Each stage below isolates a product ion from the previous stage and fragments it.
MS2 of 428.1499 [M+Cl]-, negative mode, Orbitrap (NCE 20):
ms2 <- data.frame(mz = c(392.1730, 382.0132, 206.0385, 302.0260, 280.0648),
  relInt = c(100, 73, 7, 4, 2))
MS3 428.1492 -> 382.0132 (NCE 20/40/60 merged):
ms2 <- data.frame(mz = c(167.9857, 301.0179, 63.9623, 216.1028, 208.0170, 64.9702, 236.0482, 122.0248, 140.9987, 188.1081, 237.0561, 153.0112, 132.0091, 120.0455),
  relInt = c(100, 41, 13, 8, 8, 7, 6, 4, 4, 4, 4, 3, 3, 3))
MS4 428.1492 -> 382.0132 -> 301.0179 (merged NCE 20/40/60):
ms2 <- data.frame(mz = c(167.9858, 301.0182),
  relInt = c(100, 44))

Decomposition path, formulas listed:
C21H23ClN5O3- -(CH18O)-> C20H5ClN5O2-
{"formula": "C21H23N5O3", "smiles": "Cc1c(NC(=O)c2cnc3c(c2)c(C)nn3C)cccc1C(=O)N1CCOCC1"}
